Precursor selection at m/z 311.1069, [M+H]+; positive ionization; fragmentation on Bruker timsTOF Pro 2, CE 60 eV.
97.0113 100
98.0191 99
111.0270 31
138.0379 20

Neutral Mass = 310.0987
Candidate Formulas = C14H18N2O4S (+2.9 ppm), C13H23ClO4S (-3.0 ppm), C13H21Cl2FN2O (-6.0 ppm); 55 CHNOPSFCl formulas within 10 ppm
Formula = C14H18N2O4S
Rdbe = 7
Smiles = c1(C(C)(C)C(=O)OCC)csc(CN2C(=O)CCC2=O)n1
Name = ethyl 2-{2-[(2,5-dioxopyrrolidin-1-yl)methyl]-1,3-thiazol-4-yl}-2-methylpropanoate
